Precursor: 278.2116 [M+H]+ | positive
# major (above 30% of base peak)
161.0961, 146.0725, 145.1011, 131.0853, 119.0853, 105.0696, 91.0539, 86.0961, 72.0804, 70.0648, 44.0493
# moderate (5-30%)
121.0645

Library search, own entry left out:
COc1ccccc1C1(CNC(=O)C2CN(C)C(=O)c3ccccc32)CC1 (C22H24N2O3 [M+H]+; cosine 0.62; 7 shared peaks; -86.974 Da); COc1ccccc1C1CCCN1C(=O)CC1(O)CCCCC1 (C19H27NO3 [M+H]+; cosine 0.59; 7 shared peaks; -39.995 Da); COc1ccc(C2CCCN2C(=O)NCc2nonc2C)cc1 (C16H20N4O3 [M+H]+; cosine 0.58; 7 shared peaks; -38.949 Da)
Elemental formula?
C17H27NO2
What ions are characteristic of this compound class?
91.0539 = benzyl/tropylium
Class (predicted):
Benzenoids / Indanes
Key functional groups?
alcohol; secondary amine; benzene ring
What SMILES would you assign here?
Cc1ccc(OCC(O)C(C)NC(C)C)c2c1CCC2
State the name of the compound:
Zenidolol
MS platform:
Orbitrap ID-X
Which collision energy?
60% (normalized)
